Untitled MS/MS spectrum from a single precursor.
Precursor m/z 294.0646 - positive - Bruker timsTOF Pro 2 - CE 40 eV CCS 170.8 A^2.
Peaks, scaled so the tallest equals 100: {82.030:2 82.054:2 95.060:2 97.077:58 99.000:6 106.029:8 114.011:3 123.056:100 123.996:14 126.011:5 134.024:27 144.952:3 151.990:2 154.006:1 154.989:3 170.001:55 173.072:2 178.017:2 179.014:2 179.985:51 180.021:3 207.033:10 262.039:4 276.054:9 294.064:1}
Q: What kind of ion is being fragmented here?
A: [M+H]+
Q: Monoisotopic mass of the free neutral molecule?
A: 293.0567
Q: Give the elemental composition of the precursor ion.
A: C13H13ClN3O3+
Q: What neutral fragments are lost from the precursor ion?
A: H2O (water) to 276.054
Q: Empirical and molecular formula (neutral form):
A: C13H12ClN3O3
Q: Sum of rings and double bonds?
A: 9
Q: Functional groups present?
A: carboxylic acid, amide, benzene ring, pyrazole, aryl chloride
Q: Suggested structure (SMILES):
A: Cc1cc(C(=O)Nc2ccc(Cl)c(C(=O)O)c2)n(C)n1
